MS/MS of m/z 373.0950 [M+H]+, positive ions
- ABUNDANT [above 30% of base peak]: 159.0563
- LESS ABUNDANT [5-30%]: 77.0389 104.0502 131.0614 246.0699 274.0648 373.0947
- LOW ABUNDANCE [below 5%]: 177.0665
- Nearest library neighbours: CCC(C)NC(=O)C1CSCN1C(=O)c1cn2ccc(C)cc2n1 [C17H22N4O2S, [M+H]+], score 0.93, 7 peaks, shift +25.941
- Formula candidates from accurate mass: C9H21Cl2F3N6S (-0.1 ppm), C10H19ClFN6O4P (-0.2 ppm), C15H15F3N4O2S (+2.5 ppm), C15H21ClN4OS2 (+8.6 ppm), C16H21ClN2O4S (-9.0 ppm); 155 CHNOPSFCl formulas within 10 ppm
- Top-ranked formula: C15H15F3N4O2S
- Propose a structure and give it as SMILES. Cc1ccn2cc(C(=O)N3CSCC3C(=O)NCC(F)(F)F)nc2c1
- Instrument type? Bruker timsTOF Pro 2
- Energy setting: stepped 20/40/60 eV
- CCS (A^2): 179.7
